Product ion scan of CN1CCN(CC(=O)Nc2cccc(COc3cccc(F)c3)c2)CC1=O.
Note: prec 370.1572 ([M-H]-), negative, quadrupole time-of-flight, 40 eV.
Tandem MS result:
105.0590 311
111.0252 653 C6H4FO-
132.0450 100 C8H6NO-
146.0609 94 C9H8NO-
153.0663 43 C7H9N2O2-
196.0771 151 C13H10NO-
216.0834 999 C13H11FNO-
242.0628 36 C14H9FNO2-
259.1332 396
CCS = 199.0
